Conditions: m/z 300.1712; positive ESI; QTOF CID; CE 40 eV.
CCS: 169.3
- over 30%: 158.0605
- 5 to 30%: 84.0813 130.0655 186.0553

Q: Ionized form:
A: [M+H]+
Q: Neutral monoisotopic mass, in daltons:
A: 299.1634
Q: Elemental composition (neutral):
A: C17H21N3O2
Q: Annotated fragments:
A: 186.0553 C11H8NO2+, 158.0605 C10H8NO+, 130.0655 C9H8N+, 84.0813 C5H10N+
Q: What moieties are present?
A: amide; secondary amine; benzene ring; pyridine; piperidine
Q: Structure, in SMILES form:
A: CNC1CCCN(C(=O)Cc2cc3ccccc3[nH]c2=O)C1
